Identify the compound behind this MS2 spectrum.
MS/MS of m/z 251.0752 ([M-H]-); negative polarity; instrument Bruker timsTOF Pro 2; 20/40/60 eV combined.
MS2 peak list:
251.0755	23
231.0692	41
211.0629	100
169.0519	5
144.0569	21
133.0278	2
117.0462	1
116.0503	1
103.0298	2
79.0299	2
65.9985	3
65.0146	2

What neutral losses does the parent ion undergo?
FH (hydrogen fluoride) to 231.0692
Candidate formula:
C11H10F2N4O
Candidate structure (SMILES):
O=C(NCC(F)F)c1cc(-c2ccncc2)[nH]n1
